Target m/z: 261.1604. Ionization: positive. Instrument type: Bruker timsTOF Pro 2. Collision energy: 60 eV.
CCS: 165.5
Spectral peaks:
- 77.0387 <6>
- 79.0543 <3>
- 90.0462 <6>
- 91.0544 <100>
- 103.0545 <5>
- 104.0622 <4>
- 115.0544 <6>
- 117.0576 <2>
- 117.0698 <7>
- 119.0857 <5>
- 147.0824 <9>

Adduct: [M+H]+
Anyone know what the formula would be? C15H20N2O2
Elucidated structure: CCCc1ccc(C(=O)NC2CCCNC2=O)cc1
Name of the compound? N-(2-oxopiperidin-3-yl)-4-propylbenzamide
